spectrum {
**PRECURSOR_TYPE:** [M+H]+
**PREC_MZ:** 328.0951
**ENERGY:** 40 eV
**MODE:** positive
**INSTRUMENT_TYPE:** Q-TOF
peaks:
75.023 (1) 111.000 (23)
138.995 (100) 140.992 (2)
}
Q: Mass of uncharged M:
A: 327.0874
Q: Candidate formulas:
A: C15H18ClNO5 (+1.4 ppm), C11H19FNO7P (-1.5 ppm), C8H16Cl2FN9 (-3.5 ppm), C13H15ClFN5O2 (-6.1 ppm), C13H17ClF3NO3 (+8.9 ppm); 68 CHNOPSFCl formulas within 10 ppm
Q: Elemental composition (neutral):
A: C15H18ClNO5
Q: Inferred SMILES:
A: C(C)(NC(=O)c1ccc(Cl)cc1)(C(=O)OCC)C(=O)OCC
